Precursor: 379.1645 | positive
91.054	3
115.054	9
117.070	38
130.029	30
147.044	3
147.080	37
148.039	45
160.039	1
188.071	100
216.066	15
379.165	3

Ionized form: [M+H]+. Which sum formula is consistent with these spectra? C22H22N2O4. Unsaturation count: 13. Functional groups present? amide, imide, benzene ring. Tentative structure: CC(C)(C(=O)NCc1cccc2c1CCOC2)N1C(=O)c2ccccc2C1=O. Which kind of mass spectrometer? Orbitrap ID-X. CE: merged NCE 15/20/60.
